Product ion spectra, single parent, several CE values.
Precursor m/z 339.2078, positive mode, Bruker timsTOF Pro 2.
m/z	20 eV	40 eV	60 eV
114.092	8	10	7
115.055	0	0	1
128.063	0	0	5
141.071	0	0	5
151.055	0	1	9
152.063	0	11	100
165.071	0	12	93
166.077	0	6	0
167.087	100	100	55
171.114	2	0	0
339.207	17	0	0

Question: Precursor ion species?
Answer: [M+H]+
Question: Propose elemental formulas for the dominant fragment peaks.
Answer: 167.087 C13H11+; 165.071 C13H9+; 114.092 C6H12NO+
Question: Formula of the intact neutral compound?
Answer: C21H26N2O2
Question: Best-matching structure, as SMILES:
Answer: c1ccc(C(c2ccccc2)N(C)C(=O)CN2CC(O)CC2C)cc1
